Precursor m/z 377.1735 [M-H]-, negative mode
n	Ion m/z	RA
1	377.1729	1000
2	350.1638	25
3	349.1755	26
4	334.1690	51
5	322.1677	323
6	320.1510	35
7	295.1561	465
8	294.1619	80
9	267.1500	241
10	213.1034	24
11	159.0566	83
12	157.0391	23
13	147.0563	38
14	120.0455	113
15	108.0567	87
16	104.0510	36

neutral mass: 378.1804
formula: C20H22N6O2
fragments: 295.1561 C17H19N4O-, 120.0455 C7H6NO-, 108.0567 C5H6N3-
smiles: Cc1ccc(N2CCCC(NC(=O)c3ccc(-n4cc[nH]c4=O)cc3)C2)nn1
name: N-[1-(6-methylpyridazin-3-yl)piperidin-3-yl]-4-(2-oxo-2,3-dihydro-1H-imidazol-1-yl)benzamide
instrument: Bruker timsTOF Pro 2
collision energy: 40 eV
ccs: 193.4
